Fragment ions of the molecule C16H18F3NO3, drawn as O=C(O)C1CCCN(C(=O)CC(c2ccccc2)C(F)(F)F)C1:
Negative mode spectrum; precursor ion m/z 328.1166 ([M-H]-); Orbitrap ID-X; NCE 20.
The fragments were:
BIG PEAKS [over 30%]: 308.1104 [C16H16F2NO3-],128.0712. MID-SIZE PEAKS [5 to 30%]: 328.1170 [C16H17F3NO3-],268.0974 [C16H14NO3-]. SMALL PEAKS [up to 5%]: 288.1050 [C16H15FNO3-],244.1145 [C15H15FNO-],224.1078 [C15H14NO-].
